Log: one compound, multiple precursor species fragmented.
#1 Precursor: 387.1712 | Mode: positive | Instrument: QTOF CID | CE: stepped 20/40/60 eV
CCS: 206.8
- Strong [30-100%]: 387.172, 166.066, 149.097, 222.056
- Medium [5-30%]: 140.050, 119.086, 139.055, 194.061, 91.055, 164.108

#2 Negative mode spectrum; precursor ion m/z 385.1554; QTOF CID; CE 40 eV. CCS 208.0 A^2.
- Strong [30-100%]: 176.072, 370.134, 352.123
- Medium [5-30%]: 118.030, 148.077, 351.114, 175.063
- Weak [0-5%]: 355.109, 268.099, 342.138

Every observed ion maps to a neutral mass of 386.1639 from 387.1712 as [M+H]+; 386.1627 from 385.1554 as [M-H]-.
What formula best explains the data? C24H22N2O3. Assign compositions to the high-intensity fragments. from the [M+H]+ precursor, 222.056 C14H8NO2+, 166.066 C12H8N+, 149.097 C10H13O+, 140.050 C10H6N+, 119.086 C9H11+. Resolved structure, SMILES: COc1cc(C)c(NC(=O)c2cccc(Oc3ccc(C#N)cc3)c2)c(C)c1C.
